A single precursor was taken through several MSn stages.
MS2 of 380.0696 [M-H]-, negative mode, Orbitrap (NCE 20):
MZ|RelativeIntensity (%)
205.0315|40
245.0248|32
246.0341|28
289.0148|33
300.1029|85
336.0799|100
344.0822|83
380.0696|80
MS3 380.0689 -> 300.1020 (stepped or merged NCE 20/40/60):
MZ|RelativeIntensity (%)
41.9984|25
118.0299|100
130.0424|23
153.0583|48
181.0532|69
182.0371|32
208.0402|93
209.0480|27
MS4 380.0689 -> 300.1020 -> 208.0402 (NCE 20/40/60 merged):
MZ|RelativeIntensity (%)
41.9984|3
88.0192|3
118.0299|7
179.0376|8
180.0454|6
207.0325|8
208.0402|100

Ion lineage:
C21H15ClNO4- -(CHClO2)-> C20H14NO2- -(C7H8)-> C13H6NO2-
{"formula": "C21H16ClNO4", "smiles": "O=C(Nc1ccc(Cl)c(C(=O)O)c1)c1ccc(OCc2ccccc2)cc1"}
